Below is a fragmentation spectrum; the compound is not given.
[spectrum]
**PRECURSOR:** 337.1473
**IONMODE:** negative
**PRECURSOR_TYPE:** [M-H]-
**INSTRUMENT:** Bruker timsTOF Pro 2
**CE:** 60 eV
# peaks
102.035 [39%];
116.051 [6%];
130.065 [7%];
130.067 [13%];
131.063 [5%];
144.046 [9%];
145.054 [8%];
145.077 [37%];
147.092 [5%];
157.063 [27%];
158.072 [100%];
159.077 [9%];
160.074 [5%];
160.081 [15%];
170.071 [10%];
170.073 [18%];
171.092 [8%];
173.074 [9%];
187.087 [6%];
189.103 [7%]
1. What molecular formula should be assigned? C19H19FN4O
2. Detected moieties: amide; benzene ring; aryl fluoride
3. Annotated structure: Cc1nc(-c2ccccc2)n(CC(=O)NCCc2ccc(F)cc2)n1
